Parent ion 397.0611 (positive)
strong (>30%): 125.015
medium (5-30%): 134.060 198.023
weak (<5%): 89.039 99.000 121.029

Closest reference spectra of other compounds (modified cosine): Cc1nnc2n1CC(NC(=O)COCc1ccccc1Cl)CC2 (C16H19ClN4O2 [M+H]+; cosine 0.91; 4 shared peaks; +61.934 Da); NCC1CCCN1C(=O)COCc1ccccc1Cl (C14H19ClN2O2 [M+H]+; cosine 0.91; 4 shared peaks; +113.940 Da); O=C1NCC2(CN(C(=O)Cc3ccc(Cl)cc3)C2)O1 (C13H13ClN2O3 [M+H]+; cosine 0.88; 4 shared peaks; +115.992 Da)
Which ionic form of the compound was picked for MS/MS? [M+H]+
Formulas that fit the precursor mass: C10H12Cl2F2N10O (-0.6 ppm), C17H17ClN2O5S (-2.1 ppm), C8H17Cl2F2N8O2P (-4.8 ppm), C13H18ClF4O5P (+5.5 ppm), C11H21FO10S2 (-5.5 ppm); 230 CHNOPSFCl formulas within 10 ppm
Molecular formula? C17H17ClN2O5S
Substance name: 2-{N-[(4-chlorophenyl)methyl]-1-[4-(methylsulfamoyl)phenyl]formamido}acetic acid
Connectivity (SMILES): CNS(=O)(=O)c1ccc(C(=O)N(CC(=O)O)Cc2ccc(Cl)cc2)cc1
Which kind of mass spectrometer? Bruker timsTOF Pro 2
Energy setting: 40 eV
CCS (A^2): 213.0
